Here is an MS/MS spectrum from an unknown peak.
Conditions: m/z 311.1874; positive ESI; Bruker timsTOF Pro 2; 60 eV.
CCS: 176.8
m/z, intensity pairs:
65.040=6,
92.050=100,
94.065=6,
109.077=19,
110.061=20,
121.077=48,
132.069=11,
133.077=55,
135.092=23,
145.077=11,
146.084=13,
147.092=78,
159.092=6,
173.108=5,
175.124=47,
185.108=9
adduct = [M+H]+
formula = C18H22N4O
smiles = Cc1ccc(NC(=O)C2CCCN(c3cc(C)ccn3)C2)nc1
